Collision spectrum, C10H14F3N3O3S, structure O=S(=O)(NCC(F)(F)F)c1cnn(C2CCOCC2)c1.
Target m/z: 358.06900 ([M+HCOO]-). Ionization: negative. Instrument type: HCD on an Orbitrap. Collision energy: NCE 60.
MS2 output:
44.99774 3
63.96192 22 O2S-
64.96972 4 HO2S-
66.03445 5
67.02963 62 C3H3N2-
68.99522 100 CF3-
93.04528 18 C5H5N2-
121.07665 6 C7H9N2-
124.07641 3
151.08705 92 C8H11N2O-
159.96808 3 C2HF3NO2S-
215.04894 23
